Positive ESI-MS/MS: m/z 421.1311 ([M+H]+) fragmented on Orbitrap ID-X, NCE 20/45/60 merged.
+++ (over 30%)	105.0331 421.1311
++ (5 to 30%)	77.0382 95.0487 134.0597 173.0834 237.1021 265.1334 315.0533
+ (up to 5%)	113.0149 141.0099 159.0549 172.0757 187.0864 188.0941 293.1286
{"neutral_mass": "420.1241", "precursor_ion": "C24H22ClN2O3+", "fragments": "315.0533 C16H12ClN2O3+; 265.1334 C17H17N2O+; 237.1021 C15H13N2O+; 141.0099 C7H6ClO+; 134.0597 C8H8NO+; 105.0331 C7H5O+; 95.0487 C6H7O+; 77.0382 C6H5+", "diagnostic_ions": "105.0331 = benzoyl; 77.0382 = phenyl", "formula": "C24H21ClN2O3", "rdbe": "15", "groups": "amide; benzene ring; aryl chloride", "name": "N-(1-benzoyl-1,2,3,4-tetrahydroquinolin-7-yl)-2-(4-chlorophenoxy)acetamide", "smiles": "O=C(COc1ccc(Cl)cc1)Nc1ccc2c(c1)N(C(=O)c1ccccc1)CCC2"}
